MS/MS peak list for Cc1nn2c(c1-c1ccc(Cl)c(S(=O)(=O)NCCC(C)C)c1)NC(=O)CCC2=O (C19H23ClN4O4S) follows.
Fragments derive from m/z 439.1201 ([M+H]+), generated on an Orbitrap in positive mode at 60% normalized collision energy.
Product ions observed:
```
m/z 225.0894 I 100
m/z 260.0582 I 73 (C13H11ClN3O+)
m/z 288.0535 I 73 (C14H11ClN3O2+)
m/z 55.0175 I 67 (C3H3O+)
m/z 208.0866 I 53 (C13H10N3+)
m/z 218.0477 I 53 (C11H9ClN3+)
m/z 197.0943 I 52
m/z 206.0477 I 46 (C10H9ClN3+)
m/z 242.0476 I 43 (C13H9ClN3+)
m/z 234.0425 I 36 (C11H9ClN3O+)
m/z 271.0506 I 31
m/z 243.0554 I 29
m/z 189.0210 I 27
m/z 224.0815 I 27 (C13H10N3O+)
m/z 232.0633 I 17 (C12H11ClN3+)
m/z 244.0632 I 16 (C13H11ClN3+)
```
